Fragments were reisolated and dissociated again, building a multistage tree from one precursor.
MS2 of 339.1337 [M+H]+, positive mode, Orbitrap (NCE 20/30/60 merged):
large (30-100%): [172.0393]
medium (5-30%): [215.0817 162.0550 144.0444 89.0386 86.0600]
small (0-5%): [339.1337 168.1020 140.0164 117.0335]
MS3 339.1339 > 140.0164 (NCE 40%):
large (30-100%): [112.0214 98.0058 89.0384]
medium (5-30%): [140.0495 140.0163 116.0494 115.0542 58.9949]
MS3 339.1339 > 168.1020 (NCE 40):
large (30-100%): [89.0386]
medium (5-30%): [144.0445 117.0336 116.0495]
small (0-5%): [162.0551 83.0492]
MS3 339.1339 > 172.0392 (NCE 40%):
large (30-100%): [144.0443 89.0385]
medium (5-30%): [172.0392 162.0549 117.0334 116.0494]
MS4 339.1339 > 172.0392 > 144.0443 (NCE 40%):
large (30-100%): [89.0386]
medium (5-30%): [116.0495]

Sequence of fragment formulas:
C19H19N2O4+ -(C10H5NO2)-> C9H14NO2+
C19H19N2O4+ -(C9H13NO2)-> C10H6NO2+ -(CO)-> C9H6NO+
What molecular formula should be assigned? C19H18N2O4
Structure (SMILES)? Cc1ccc(C2COCCN2C(=O)c2c[nH]c(=O)c3ccccc23)o1
